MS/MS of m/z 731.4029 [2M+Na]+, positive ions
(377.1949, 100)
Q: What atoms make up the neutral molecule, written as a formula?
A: C20H26N4O2
Q: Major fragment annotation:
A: 377.1949 C20H26N4NaO2+
Q: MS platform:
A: Bruker timsTOF Pro 2
Q: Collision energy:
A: stepped 20/40/60 eV
Q: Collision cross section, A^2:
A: 267.6
